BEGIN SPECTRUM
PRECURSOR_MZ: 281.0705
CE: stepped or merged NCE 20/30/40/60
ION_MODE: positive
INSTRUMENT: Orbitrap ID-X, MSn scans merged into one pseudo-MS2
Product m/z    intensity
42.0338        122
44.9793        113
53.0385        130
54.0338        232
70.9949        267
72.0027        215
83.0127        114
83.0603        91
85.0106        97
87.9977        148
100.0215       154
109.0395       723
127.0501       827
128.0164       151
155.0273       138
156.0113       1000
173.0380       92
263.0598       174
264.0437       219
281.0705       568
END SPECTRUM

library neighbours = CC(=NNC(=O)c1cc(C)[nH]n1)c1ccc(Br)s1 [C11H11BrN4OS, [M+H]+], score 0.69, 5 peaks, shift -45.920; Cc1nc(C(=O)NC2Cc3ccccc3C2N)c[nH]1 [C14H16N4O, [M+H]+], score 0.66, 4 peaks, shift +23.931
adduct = [M+H]+
formula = C11H12N4O3S
neutral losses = H3N (ammonia) to 264.0437
groups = carboxylic acid; amide; pyrazole; thiazole
name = 4-methyl-2-{[(5-methyl-1H-pyrazol-3-yl)formamido]methyl}-1,3-thiazole-5-carboxylic acid
smiles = Cc1cc(C(=O)NCc2nc(C)c(C(=O)O)s2)n[nH]1
